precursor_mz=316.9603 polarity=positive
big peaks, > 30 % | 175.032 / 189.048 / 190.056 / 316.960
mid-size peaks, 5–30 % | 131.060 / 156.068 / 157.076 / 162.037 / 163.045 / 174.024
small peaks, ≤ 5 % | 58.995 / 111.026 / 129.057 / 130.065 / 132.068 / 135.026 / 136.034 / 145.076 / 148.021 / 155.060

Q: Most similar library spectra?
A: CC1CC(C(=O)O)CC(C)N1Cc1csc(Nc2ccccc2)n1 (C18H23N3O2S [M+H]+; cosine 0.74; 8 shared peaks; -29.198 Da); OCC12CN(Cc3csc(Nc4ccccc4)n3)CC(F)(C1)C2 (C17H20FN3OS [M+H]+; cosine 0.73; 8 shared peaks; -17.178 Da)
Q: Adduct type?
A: [M+H]+
Q: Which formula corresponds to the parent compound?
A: C10H9IN2S
Q: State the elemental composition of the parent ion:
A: C10H10IN2S+
Q: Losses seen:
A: I (an iodine radical) to 190.056; HI (hydrogen iodide) to 189.048
Q: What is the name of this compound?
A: 4-(4-iodo-2,5-dimethyl-3-thienyl)pyrimidine
Q: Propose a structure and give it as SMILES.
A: c1nccc(-c2c(C)sc(C)c2I)n1
Q: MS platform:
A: Orbitrap ID-X
Q: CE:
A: stepped or merged NCE 20/45/60
